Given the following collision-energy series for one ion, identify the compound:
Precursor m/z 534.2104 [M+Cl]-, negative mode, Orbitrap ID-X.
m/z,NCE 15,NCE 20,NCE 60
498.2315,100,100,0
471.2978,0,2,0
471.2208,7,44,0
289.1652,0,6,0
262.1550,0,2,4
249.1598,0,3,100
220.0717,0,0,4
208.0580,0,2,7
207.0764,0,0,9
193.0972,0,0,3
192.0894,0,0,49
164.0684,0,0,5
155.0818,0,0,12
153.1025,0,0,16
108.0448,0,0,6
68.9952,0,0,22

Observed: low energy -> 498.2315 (C23H31F3N5O4-) base peak; high energy -> 249.1598 (C14H21N2O2-) base peak.
Composition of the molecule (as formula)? C23H32F3N5O4. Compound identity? Nirmatrelvir. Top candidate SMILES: CC(C)(C)C(NC(=O)C(F)(F)F)C(=O)N1CC2C(C1C(=O)NC(C#N)CC1CCNC1=O)C2(C)C.
